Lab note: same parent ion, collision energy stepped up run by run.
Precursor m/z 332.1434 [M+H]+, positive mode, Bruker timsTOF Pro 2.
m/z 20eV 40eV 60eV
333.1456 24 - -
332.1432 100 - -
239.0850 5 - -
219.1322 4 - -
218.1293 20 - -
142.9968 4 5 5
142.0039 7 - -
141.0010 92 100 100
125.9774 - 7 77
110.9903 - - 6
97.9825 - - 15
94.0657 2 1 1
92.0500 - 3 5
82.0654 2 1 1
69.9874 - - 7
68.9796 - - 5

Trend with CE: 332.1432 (C17H22N3O2S+) dominant early, 141.0010 (C6H5O2S+) dominant late.
{"formula": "C17H21N3O2S", "smiles": "COc1ccsc1C(=O)N(Cc1cccnc1)CC1CCNC1"}
